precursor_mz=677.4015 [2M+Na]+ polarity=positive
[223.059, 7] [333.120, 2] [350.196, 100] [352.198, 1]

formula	C18H25N5O
smiles	CCC1CCCN(C(=O)Nc2ccnn2Cc2ccccn2)CC1
instrument	Bruker timsTOF Pro 2
collision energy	40 eV
ccs	257.8
